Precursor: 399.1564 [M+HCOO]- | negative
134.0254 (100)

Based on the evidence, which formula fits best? C20H22N2O4
Can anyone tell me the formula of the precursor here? C21H23N2O6-
Peak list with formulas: 134.0254 C7H4NO2-
Structure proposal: CCOc1cccc(CNC(=O)CCCn2c(=O)oc3ccccc32)c1
What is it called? N-[(3-ethoxyphenyl)methyl]-4-(2-oxo-2,3-dihydro-1,3-benzoxazol-3-yl)butanamide
Instrument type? Bruker timsTOF Pro 2
Collision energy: 40 eV
CCS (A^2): 193.5
